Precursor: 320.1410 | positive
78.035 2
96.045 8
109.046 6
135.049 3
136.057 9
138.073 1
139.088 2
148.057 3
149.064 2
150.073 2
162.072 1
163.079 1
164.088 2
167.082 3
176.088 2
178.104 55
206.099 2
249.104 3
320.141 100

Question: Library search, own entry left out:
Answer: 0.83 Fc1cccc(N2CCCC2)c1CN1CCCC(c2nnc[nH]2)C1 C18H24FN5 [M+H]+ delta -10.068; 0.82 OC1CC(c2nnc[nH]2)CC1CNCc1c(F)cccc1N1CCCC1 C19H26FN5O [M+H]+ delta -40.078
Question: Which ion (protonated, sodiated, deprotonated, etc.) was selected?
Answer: [M+H]+
Question: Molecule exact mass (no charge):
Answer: 319.1332
Question: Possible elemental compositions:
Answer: C16H18FN3O3 (+1.6 ppm), C13H19F2N3O4 (-2.0 ppm), C16H21ClF3N (+7.1 ppm); 44 CHNOPSFCl formulas within 10 ppm
Question: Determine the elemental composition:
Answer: C16H18FN3O3
Question: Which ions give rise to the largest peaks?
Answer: 249.104 C13H14FN2O2+; 178.104 C11H13FN+; 136.057 C8H7FN+; 109.046 C7H6F+
Question: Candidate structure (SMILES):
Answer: O=C1N(C)CC(=O)N1C1CCCN(c2ccc(F)cc2C)C1=O
Question: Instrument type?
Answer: Bruker timsTOF Pro 2
Question: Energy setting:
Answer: 20/40/60 eV combined
Question: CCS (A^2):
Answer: 169.6
